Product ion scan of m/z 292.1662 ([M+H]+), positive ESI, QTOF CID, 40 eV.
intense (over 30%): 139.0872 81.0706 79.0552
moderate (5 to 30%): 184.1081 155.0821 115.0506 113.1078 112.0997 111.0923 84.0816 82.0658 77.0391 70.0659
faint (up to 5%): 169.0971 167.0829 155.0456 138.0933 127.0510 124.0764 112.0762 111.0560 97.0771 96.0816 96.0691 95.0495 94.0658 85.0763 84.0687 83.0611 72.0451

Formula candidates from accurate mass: C12H22FN3O4 (-1.8 ppm), C15H21N3O3 (+2.2 ppm), C9H22N7O2P (+5.7 ppm), C15H21F4N (-7.2 ppm), C12H25N3O3S (-9.4 ppm); 14 CHNOPSFCl formulas within 10 ppm. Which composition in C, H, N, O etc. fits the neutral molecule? C15H21N3O3. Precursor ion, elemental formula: C15H22N3O3+. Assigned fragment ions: 139.0872 C7H11N2O+; 81.0706 C6H9+; 79.0552 C6H7+. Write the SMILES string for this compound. O=C(C(=O)N1CCC12CCC2)N1CCN(C2CC2)C(=O)C1.
